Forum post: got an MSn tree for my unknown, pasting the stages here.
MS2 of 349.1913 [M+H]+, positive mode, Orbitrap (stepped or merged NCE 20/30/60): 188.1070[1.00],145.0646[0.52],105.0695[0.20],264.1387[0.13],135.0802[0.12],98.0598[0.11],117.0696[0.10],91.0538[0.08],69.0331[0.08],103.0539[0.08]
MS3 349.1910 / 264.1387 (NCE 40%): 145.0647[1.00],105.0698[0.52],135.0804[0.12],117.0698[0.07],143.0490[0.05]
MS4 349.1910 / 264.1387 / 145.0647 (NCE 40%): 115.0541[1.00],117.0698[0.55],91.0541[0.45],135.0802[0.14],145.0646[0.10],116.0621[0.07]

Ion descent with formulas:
C22H25N2O2+, minus C4H7NO gives C18H18NO+, minus C8H9N gives C10H9O+
{"formula": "C22H24N2O2", "smiles": "O=C(NCc1ccc(CN2CCCC2=O)cc1)c1cccc2c1CCC2"}
